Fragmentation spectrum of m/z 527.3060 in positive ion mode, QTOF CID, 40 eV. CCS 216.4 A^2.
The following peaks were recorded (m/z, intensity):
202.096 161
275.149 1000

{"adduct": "[2M+Na]+", "formula": "C12H20N4O2", "smiles": "CNC(=O)CC1(O)CCCN(Cc2cc[nH]n2)C1"}
